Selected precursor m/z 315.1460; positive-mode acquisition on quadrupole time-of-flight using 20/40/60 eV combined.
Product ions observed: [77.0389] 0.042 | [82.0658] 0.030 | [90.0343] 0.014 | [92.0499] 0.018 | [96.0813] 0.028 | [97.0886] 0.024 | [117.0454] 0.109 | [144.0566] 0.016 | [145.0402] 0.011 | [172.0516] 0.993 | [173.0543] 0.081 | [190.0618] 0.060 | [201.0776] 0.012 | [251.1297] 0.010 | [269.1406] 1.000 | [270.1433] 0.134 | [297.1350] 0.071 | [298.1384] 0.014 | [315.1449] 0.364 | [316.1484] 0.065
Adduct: [M+H]+
Formula: C16H18N4O3
Smiles: CC1(C(=O)O)CCCN(C(=O)c2ncn(-c3ccccc3)n2)C1
